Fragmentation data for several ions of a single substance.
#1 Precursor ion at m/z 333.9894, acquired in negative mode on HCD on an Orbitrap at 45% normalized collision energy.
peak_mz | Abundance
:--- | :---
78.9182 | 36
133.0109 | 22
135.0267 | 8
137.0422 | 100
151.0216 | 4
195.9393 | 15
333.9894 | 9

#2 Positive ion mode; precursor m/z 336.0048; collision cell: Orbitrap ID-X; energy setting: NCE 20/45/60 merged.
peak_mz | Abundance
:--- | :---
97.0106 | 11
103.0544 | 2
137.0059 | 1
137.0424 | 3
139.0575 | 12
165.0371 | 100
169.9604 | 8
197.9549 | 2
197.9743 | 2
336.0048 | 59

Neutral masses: 334.9967 from 333.9894 as [M-H]-, 334.9975 from 336.0048 as [M+H]+.
- Elemental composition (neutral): C15H14BrNOS
- Top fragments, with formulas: from the [M+H]+ precursor, 169.9604 C6H5BrN+, 165.0371 C9H9OS+, 139.0575 C8H11S+, 137.0424 C8H9S+, 97.0106 C5H5S+
- Annotated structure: c1(Br)ccc(NC(=O)c2cc3c(s2)CCCC3)cc1
- Known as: N-(4-bromophenyl)-4,5,6,7-tetrahydro-1-benzothiophene-2-carboxamide
